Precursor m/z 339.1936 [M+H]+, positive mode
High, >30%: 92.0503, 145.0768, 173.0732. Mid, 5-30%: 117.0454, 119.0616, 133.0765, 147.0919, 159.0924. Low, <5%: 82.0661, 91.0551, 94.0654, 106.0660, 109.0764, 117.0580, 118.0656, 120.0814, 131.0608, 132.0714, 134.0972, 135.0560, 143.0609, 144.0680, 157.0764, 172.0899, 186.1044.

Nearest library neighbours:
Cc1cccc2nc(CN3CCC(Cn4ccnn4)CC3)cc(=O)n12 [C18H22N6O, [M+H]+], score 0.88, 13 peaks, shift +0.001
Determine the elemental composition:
C18H22N6O
Ion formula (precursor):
C18H23N6O+
Interpreted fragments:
173.0732 C10H9N2O+, 147.0919 C9H11N2+, 145.0768 C9H9N2+, 119.0616 C7H7N2+, 117.0454 C7H5N2+
Structure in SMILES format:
Cc1cccc2nc(CN3CCCC(Cn4ccnn4)C3)cc(=O)n12
MS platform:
Bruker timsTOF Pro 2
CE:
60 eV
Collision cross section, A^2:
176.0
